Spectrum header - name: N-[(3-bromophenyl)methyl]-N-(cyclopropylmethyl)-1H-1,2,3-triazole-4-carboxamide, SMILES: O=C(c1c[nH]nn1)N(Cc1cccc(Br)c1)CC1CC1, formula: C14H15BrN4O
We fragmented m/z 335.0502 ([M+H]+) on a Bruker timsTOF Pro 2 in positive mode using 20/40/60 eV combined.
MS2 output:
(89.040,88) | (90.047,162) | (117.058,45) | (130.067,30) | (168.965,1000) | (195.976,32) | (223.971,30) | (240.039,20) | (281.004,45) | (335.051,148)
CCS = 169.9
